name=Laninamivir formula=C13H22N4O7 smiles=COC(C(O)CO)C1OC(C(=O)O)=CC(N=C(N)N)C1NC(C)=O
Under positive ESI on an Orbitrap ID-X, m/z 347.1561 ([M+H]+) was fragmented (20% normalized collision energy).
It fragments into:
43.029,21 CH3N2+
60.055,1000 CH6N3+
121.028,22 C7H5O2+
167.034,61 C8H7O4+
179.034,28 C9H7O4+
197.044,44 C9H9O5+
211.060,32 C10H11O5+
229.070,38 C10H13O6+
288.108,104 C12H18NO7+
347.155,169 C13H23N4O7+
